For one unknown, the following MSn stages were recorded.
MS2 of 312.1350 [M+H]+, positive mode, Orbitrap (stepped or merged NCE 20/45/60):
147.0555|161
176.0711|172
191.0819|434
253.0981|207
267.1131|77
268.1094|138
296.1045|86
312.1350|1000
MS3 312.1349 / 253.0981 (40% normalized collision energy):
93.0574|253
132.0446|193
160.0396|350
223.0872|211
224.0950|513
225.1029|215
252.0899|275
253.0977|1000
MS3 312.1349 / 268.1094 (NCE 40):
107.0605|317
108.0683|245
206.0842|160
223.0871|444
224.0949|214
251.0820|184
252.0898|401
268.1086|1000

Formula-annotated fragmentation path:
C17H18N3O3+, minus C2H5NO gives C15H13N2O2+
Empirical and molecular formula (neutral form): C17H17N3O3. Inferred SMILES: COc1cc2c(cc1OC)C(c1ccc(N)cc1)=NNC(=O)C2. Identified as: CFM-2.
